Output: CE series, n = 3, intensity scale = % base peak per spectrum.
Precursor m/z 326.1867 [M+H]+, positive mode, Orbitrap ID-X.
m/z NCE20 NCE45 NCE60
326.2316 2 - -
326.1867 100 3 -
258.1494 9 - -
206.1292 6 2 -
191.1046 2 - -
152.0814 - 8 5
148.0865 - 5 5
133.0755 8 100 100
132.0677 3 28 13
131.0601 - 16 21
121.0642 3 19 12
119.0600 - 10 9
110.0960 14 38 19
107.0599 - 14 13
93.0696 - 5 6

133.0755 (C8H9N2+) becomes the base peak at high energy, while 326.1867 (C19H24N3O2+) holds that role at low energy.
Which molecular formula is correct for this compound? C19H23N3O2. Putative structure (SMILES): C(C)(C)c1ccc(OCC(=O)NC2CN(c3ccccn3)C2)cc1.
